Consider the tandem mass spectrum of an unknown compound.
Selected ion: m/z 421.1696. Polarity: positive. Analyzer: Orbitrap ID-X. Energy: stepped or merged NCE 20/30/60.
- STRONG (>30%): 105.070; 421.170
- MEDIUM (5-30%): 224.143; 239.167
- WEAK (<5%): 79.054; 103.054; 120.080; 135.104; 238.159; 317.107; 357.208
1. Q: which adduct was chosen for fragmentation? [M+H]+
2. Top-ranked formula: C23H24N4O2S
3. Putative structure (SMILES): Cc1ccccc1CN(c1ccc(C(C)C)cc1)S(=O)(=O)c1cccn2cnnc12
